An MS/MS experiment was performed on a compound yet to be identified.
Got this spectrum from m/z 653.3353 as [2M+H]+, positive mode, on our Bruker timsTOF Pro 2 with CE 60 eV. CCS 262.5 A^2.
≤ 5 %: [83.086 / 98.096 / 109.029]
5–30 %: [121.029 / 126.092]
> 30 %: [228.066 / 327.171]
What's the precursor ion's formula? C38H45N4O6+. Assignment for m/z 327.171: C19H23N2O3+. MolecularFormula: C19H22N2O3. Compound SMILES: Cc1ccoc1C(=O)Nc1ccc(C(=O)N2CCCCCC2)cc1.
